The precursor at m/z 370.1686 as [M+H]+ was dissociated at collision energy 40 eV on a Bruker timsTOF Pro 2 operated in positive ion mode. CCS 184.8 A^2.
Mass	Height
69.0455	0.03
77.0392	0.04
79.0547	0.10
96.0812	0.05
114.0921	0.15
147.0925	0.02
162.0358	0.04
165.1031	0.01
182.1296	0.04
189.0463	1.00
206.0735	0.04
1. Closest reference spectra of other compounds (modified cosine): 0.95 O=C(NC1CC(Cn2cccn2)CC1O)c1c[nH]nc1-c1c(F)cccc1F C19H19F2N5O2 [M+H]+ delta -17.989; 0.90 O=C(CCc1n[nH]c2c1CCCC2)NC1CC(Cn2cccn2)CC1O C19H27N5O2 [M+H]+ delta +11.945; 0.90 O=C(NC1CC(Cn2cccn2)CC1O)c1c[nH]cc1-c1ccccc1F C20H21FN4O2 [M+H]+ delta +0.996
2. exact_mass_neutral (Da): 369.1601
3. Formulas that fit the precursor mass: C19H20FN5O2 (+3.3 ppm), C12H28N5O4PS (+3.7 ppm), C19H28FNOS2 (+4.6 ppm), C13H25F2N5O3S (-8.9 ppm); 60 CHNOPSFCl formulas within 10 ppm
4. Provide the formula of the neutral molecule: C19H20FN5O2
5. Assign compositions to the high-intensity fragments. 206.0735 C10H9FN3O+, 189.0463 C10H6FN2O+, 114.0921 C6H12NO+, 96.0812 C6H10N+, 79.0547 C6H7+, 69.0455 C3H5N2+
6. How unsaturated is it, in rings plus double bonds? 12
7. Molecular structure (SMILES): O=C(NC1CC(Cn2cccn2)CC1O)c1c[nH]nc1-c1ccccc1F
8. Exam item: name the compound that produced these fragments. rac-3-(2-fluorophenyl)-N-[(1R,2R)-2-hydroxy-4-[(1H-pyrazol-1-yl)methyl]cyclopentyl]-1H-pyrazole-4-carboxamide
